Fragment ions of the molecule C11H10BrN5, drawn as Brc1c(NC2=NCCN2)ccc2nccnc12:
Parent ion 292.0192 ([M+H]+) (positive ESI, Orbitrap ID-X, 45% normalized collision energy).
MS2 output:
Mid [5-30%]: 248.9764 [C9H6BrN4+]	213.1005 [C11H11N5+]	249.9968	170.0710	171.0660 [C9H7N4+]
High [30-100%]: 212.0926 [C11H10N5+]	292.0189 [C11H11BrN5+]	44.0493 [C2H6N+]
